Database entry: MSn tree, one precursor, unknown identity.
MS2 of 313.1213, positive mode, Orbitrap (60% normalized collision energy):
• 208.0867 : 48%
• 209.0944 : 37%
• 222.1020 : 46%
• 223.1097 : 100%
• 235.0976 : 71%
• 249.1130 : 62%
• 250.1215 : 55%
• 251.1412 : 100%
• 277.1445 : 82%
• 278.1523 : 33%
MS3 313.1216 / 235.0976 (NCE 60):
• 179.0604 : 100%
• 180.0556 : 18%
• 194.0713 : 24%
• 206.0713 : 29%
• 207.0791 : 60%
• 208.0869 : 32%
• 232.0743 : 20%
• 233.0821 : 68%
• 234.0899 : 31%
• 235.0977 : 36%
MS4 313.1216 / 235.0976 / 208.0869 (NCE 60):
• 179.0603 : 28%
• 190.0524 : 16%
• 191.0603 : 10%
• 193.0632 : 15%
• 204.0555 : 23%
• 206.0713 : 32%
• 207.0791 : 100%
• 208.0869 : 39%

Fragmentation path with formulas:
C17H18ClN4+, minus C3H7Cl gives C14H11N4+, minus CHN gives C13H10N3+
1. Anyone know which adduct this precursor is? [M+H]+
2. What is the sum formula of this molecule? C17H17ClN4
3. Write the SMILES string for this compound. Cc1cc(N2CCCC2)n2ncc(-c3ccccc3Cl)c2n1
